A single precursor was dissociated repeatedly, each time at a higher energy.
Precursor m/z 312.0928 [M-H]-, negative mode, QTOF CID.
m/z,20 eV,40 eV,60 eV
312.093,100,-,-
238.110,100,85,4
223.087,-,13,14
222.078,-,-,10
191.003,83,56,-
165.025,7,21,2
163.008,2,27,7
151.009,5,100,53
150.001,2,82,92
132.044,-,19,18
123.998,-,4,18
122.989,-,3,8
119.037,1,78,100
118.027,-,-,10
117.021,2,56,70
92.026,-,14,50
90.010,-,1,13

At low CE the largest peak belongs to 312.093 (C15H14N5OS-); by high CE, 119.037 (C5H3N4-) is largest.
FRAGMENTS: 191.003 C7H3N4OS-, 165.025 C6H5N4S-, 163.008 C6H3N4S-, 151.009 C5H3N4S-, 132.044 C8H6NO-, 119.037 C5H3N4-, 117.021 C5HN4-
FORMULA: C15H15N5OS
SMILES: C(=O)(CSc1ncnc2nc[nH]c12)Nc1cccc(CC)c1
